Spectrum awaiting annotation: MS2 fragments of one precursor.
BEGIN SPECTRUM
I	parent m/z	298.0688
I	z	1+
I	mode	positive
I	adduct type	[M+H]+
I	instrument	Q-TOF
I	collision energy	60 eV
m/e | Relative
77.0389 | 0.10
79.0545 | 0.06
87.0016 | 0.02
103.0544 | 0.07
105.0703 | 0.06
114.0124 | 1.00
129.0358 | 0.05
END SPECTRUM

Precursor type [M+H]+; M(neutral) = 298.0688 - 1.0073 = 297.0615 Da.
Mass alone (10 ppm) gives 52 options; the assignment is C12H15N3O2S2, error +3.2 ppm, RDBE 7.
Peak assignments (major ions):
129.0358 C6H9OS+, loss of C6H7N3OS
114.0124 C3H4N3S+, loss of C9H12O2S
105.0703 C8H9+, loss of C4H7N3O2S2
103.0544 C8H7+, loss of C4H9N3O2S2
77.0389 C6H5+, loss of C6H11N3O2S2; phenyl
Fragment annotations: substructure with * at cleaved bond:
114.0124 *Nc1n[nH]cc1S*
105.0703 *c1ccc(C)c(C)c1
103.0544 *c1ccc(C)c(C)c1
Answer: C12H15N3O2S2, CSc1c[nH]nc1NS(=O)(=O)c1ccc(C)c(C)c1
Isomers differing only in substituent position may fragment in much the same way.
